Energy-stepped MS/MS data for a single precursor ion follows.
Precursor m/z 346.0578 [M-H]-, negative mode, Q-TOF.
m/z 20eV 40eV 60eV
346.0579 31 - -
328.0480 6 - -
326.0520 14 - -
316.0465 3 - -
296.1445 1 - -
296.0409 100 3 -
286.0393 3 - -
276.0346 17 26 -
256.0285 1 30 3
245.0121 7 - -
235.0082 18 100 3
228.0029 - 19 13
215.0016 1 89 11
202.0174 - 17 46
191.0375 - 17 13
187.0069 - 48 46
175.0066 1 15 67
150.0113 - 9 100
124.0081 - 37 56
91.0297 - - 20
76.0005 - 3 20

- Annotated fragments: 326.0520 C14H11ClF2N3O2-; 296.0409 C13H9ClF2N3O-; 276.0346 C13H8ClFN3O-; 215.0016 C11H4ClN2O-; 202.0174 C10H5ClN3-; 191.0375 C10H8ClN2-; 187.0069 C10H4ClN2-; 175.0066 C9H4ClN2-
- Proposed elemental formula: C14H13ClF3N3O2
- Annotation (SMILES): Cc1nn(-c2ccc(Cl)cc2)cc1C(=O)NC(CO)C(F)(F)F
- Compound: 1-(4-chlorophenyl)-3-methyl-N-[(2R)-1,1,1-trifluoro-3-hydroxypropan-2-yl]-1H-pyrazole-4-carboxamide
